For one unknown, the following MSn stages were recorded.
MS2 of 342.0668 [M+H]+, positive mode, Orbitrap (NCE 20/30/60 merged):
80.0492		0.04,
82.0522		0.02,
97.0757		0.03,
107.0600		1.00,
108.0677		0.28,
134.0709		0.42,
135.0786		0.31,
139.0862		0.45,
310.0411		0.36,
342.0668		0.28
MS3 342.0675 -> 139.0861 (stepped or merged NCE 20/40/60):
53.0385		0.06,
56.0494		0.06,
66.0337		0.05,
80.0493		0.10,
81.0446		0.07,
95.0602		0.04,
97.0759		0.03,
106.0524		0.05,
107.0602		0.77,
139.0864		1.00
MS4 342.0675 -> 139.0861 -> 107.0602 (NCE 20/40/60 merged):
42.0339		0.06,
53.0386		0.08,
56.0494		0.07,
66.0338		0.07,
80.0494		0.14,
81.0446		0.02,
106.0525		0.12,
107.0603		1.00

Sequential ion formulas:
C14H17ClN3O3S+ -(C7H6ClNO2S)-> C7H11N2O+ -(CH4O)-> C6H7N2+
Composition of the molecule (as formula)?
C14H16ClN3O3S
Enter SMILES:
COC1(c2nccn2C)CN(S(=O)(=O)c2cccc(Cl)c2)C1
